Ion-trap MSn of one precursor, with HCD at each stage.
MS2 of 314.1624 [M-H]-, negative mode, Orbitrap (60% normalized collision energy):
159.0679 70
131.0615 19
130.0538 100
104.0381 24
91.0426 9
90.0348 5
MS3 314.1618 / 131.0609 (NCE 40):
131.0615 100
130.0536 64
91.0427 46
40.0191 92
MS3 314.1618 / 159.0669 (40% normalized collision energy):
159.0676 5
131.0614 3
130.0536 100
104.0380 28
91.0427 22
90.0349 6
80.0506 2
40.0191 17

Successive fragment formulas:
C16H20N5O2-, minus C8H13N3O2 gives C8H7N2-
C16H20N5O2-, minus C8H13NO2 gives C8H7N4-
Q: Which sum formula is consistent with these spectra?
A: C16H21N5O2
Q: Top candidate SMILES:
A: COCCC1(CNC(=O)Nc2cccc(-n3ccnn3)c2)CC1
